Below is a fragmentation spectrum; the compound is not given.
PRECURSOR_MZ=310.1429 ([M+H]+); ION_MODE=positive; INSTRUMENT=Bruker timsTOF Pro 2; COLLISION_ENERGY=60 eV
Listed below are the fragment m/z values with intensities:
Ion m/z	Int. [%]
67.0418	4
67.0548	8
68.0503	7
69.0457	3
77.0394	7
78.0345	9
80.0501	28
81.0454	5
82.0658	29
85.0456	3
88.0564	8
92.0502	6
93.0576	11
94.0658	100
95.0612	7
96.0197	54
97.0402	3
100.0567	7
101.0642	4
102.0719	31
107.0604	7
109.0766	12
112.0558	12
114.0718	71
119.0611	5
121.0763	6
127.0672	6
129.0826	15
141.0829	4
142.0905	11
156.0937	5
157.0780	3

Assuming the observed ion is [M+H]+, M is 310.1429 - 1.0073 = 309.1356 Da.
31 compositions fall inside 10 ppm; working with C12H16FN7O2 (+2.2 ppm; RDBE 8).
Interpretation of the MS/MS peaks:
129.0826 C6H10FN2+, loss of C6H7N5O2
114.0718 C6H9FN+, loss of C6H8N6O2
102.0719 C5H9FN+, loss of C7H8N6O2
96.0197 C3H2N3O+, loss of C9H15FN4O
82.0658 C5H8N+, loss of C7H9FN6O2
Fragment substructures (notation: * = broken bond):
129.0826 *CN1CC(F)CC1CN*
114.0718 *CC1CC(F)CN1C*
96.0197 *C(=O)c1c[nH]nn1
The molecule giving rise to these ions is Cc1nc(CN2CC(F)CC2CNC(=O)c2c[nH]nn2)no1 (C12H16FN7O2).
